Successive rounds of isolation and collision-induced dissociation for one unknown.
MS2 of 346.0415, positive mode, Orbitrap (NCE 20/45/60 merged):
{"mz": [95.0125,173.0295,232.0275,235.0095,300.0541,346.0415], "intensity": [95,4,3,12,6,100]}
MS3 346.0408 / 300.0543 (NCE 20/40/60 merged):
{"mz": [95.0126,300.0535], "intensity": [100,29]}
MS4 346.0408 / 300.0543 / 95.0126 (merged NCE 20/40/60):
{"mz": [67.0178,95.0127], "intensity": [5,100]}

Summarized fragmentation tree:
C16H13ClN3O2S+, minus CH2S gives C15H11ClN3O2+, minus C10H8ClN3 gives C5H3O2+
What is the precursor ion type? [M+H]+. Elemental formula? C16H12ClN3O2S. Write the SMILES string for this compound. O=C(Nc1c2c(nn1-c1cccc(Cl)c1)CSC2)c1ccco1.
